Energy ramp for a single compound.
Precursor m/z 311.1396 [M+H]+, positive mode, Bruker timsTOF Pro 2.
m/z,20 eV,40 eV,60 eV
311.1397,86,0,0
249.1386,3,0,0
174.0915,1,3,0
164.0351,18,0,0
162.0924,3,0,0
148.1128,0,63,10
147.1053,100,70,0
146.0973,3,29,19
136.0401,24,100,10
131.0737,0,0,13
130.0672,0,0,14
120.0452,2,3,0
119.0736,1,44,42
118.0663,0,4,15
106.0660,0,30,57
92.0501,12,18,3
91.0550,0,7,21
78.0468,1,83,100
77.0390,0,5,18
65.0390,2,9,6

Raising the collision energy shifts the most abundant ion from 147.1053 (C10H13N+) to 78.0468 (C6H6+).
{"formula": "C18H18N2O3", "smiles": "O=C(Cc1ccccc1[N+](=O)[O-])Nc1cccc2c1CCCC2", "name": "2-(2-nitrophenyl)-N-(5,6,7,8-tetrahydronaphthalen-1-yl)acetamide"}
